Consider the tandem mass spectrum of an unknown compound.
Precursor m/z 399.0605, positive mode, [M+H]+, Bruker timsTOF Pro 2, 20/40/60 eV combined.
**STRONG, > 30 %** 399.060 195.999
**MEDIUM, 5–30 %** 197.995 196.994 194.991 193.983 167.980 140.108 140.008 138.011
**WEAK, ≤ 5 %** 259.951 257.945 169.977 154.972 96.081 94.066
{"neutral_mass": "398.0526", "precursor_ion": "C17H20ClN2O3S2+", "fragments": "257.945 C9H5ClNO2S2+; 195.999 C9H7ClNS+; 193.983 C9H5ClNS+; 140.108 C8H14NO+", "formula": "C17H19ClN2O3S2", "rdbe": "9", "groups": "sulfonamide, benzene ring, pyrrolidine, thiazole, aryl chloride", "smiles": "O=S(=O)(c1csc(-c2ccc(Cl)cc2)n1)N1CCC2(CCOCC2)C1"}
